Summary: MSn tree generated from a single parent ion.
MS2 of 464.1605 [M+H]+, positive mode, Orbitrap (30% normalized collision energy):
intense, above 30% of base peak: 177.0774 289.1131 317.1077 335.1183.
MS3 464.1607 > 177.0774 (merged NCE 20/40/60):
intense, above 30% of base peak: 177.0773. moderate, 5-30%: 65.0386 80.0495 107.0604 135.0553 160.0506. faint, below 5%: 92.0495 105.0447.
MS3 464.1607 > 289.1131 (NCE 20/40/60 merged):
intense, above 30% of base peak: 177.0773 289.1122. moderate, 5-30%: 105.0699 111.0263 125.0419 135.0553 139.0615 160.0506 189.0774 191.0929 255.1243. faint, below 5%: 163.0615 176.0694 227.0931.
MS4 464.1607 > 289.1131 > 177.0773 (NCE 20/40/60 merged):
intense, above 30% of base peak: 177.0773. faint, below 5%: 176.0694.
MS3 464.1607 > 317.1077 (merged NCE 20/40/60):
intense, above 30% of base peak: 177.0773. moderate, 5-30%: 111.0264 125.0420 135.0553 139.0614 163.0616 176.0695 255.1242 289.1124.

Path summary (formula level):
C20H26N5O6S+ -(C12H17NO5S)-> C8H9N4O+
C20H26N5O6S+ -(C5H9NO4)-> C15H17N4O2S+
Elemental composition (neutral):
C20H25N5O6S
Which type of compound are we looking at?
Organic acids and derivatives > Carboxylic acids and derivatives > Amino acids, peptides, and analogues
Please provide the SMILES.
Cc1cc(C(=O)NC(CCC(=O)O)C(=O)O)sc1CCC1CNc2[nH]c(N)nc(=O)c2C1
Molecule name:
Pelitrexol
